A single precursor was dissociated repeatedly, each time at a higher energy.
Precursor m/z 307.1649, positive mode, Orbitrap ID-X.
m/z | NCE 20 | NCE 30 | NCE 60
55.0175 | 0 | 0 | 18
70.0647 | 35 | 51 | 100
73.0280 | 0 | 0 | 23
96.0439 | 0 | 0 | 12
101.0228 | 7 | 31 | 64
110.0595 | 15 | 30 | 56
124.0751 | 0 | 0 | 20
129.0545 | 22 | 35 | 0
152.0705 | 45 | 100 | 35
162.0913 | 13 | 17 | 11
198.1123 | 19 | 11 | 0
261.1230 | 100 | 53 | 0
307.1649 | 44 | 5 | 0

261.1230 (C14H17N2O3+) rules the low-energy spectrum, and 70.0647 (C4H8N+) rules the high-energy one.
1. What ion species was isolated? [M+H]+
2. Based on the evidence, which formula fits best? C16H22N2O4
3. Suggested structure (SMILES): CCOC(=O)CCC(=O)N1CCC(Oc2ccc(C)cn2)C1
